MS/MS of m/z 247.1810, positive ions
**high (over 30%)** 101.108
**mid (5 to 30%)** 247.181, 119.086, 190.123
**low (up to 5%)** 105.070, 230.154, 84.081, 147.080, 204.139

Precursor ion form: [M+H]+
Calc. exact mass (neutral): 246.1732
Formulas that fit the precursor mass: C15H22N2O (+2.1 ppm), C13H27O2P (-4.6 ppm), C8H19FN8 (+8.3 ppm); 5 CHNOPSFCl formulas within 10 ppm
Composition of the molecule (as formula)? C15H22N2O
Groups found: amide; secondary amine; benzene ring; piperazine
Report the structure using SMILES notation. Cc1cccc(CCC(=O)N2CCNC(C)C2)c1
Name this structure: 3-(3-methylphenyl)-1-[(3R)-3-methylpiperazin-1-yl]propan-1-one
MS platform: Bruker timsTOF Pro 2
Collision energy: 20 eV
Collision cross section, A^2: 154.7
